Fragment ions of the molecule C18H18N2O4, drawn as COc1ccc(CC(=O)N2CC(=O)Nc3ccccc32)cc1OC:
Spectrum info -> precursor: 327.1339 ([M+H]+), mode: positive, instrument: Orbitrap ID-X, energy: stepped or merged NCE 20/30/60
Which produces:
94.065 [11%] = C6H8N+ | 107.049 [8%] = C7H7O+ | 108.057 [5%] = C7H8O+ | 121.076 [30%] = C7H9N2+ | 149.071 [60%] = C8H9N2O+ | 151.075 [100%] = C9H11O2+ | 299.140 [4%] = C17H19N2O3+ | 327.134 [13%] = C18H19N2O4+
